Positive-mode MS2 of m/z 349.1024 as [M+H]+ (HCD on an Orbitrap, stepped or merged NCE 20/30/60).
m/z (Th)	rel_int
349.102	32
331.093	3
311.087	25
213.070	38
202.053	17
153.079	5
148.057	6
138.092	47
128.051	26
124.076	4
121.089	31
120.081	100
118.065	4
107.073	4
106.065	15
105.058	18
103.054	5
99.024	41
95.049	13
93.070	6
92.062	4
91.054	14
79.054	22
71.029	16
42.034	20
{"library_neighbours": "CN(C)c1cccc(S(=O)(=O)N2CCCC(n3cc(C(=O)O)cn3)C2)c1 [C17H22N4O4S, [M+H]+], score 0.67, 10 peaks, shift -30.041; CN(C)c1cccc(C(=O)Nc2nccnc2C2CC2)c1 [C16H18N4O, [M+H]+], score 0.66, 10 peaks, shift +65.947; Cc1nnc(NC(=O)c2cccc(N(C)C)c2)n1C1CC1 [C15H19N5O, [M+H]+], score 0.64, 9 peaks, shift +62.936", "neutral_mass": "348.0955", "candidate_formulas": "C14H18F2N2O4S (-1.2 ppm), C13H16F3N4O2P (-3.4 ppm), C28H12 (+3.5 ppm); 52 CHNOPSFCl formulas within 5 ppm", "formula": "C14H18F2N2O4S", "fragments": "311.087 C14H16FN2O3S+, 213.070 C9H13N2O2S+, 128.051 C6H7FNO+, 121.089 C8H11N+, 120.081 C8H10N+, 99.024 C5H4FO+, 79.054 C6H7+, 42.034 C2H4N+", "smiles": "c1cc(N(C)C)cc(S(=O)(=O)N2CCC(F)(F)C(C(=O)O)C2)c1"}
